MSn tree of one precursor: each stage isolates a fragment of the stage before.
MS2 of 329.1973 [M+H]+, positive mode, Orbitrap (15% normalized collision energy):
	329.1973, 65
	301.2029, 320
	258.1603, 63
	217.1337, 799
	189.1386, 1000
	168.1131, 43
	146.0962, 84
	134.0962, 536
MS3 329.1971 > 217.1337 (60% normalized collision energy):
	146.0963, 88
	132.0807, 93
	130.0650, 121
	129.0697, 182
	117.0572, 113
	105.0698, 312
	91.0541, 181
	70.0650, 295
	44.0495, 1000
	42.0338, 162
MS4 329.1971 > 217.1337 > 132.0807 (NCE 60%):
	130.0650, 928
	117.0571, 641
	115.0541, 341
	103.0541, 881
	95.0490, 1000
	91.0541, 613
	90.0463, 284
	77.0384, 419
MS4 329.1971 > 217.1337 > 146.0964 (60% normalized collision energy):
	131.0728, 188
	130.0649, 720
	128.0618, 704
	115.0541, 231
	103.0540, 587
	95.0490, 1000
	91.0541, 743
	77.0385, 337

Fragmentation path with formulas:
C18H25N4O2+ -(C5H8N2O)-> C13H17N2O+ -(C4H7NO)-> C9H10N+
C18H25N4O2+ -(C5H8N2O)-> C13H17N2O+ -(C3H5NO)-> C10H12N+
1. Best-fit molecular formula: C18H24N4O2
2. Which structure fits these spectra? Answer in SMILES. CC(C)c1noc(CN2CCCNC(=O)C2Cc2ccccc2)n1
